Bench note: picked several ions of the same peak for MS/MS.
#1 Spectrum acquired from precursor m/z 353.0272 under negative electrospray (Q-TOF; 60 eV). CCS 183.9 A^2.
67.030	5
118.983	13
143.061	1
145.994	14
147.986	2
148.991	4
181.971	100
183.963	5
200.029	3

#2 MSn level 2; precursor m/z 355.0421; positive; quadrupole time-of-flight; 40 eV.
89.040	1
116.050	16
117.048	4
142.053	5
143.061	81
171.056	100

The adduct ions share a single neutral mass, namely 354.0345 from 353.0272 as [M-H]-, 354.0348 from 355.0421 as [M+H]+.
formula	C17H11ClN4OS
fragments	from the [M-H]- precursor, 181.971 C7H3ClN2S-; 145.994 C7H2N2S-; 67.030 C3H3N2-
smiles	O=C(Nc1nc2ccc(Cl)cc2s1)c1cccc(-n2cccn2)c1
name	N-(6-chloro-1,3-benzothiazol-2-yl)-3-(1H-pyrazol-1-yl)benzamide
